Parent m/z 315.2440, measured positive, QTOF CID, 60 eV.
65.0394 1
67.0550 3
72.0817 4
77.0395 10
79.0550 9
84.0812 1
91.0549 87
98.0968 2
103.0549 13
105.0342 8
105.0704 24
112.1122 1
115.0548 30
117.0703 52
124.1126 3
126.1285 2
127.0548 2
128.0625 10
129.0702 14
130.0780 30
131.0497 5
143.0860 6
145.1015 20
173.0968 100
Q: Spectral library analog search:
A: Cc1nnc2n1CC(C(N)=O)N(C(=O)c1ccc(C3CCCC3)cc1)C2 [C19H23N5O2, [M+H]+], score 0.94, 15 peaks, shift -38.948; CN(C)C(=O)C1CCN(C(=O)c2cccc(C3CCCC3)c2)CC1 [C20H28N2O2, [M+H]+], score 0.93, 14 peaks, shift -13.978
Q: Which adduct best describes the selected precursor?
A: [M+H]+
Q: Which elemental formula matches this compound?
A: C20H30N2O
Q: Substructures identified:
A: amide; tertiary amine; benzene ring; piperidine
Q: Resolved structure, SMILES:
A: CCN1CCCC(CNC(=O)c2ccc(C3CCCC3)cc2)C1
